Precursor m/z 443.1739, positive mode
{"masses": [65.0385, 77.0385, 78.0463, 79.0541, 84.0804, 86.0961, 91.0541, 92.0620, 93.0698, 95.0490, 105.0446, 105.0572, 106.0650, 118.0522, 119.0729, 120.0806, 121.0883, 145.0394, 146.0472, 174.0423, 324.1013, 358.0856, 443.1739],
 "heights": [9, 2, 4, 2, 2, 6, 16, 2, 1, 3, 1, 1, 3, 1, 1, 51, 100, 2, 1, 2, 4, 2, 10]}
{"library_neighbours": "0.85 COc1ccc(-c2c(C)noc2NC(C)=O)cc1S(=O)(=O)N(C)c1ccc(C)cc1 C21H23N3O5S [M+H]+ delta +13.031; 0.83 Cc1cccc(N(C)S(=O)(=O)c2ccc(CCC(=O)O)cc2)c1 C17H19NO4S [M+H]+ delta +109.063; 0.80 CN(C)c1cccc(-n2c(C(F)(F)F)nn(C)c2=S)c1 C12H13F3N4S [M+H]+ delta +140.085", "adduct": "[M+H]+", "candidate_formulas": "C23H19FN8O (+0.1 ppm), C18H32Cl2F4O3 (+0.4 ppm), C10H26F4N10OS2 (-0.5 ppm), C22H26N4O4S (-1.9 ppm), C14H28ClFN8O3S (-2.6 ppm); 110 CHNOPSFCl formulas within 5 ppm", "formula": "C22H26N4O4S", "fragments": "121.0883 C8H11N+, 120.0806 C8H10N+, 91.0541 C7H7+, 86.0961 C5H12N+, 65.0385 C5H5+", "rdbe": "12", "groups": "amide, aniline nitrogen, sulfonamide, benzene ring, piperidine, furan, pyrazole", "smiles": "n1cc(C(=O)N2CCCCC2)c(-c2cc(S(=O)(=O)N(C)c3ccc(C)cc3)c(C)o2)[nH]1", "name": "N,2-DIMETHYL-N-(4-METHYLPHENYL)-5-[4-(PIPERIDINE-1-CARBONYL)-1H-PYRAZOL-5-YL]FURAN-3-SULFONAMIDE", "instrument": "Orbitrap ID-X, MSn scans merged into one pseudo-MS2", "collision_energy": "merged NCE 20/30/40/60"}
